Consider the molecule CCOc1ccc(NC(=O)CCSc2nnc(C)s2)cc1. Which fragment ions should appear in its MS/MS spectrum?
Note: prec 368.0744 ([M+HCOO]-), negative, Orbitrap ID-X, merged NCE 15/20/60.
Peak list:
mz,intensity,formula
44.9978,18,
57.9751,31,
130.9739,100,C3H3N2S2-
322.0684,4,C14H16N3O2S2-
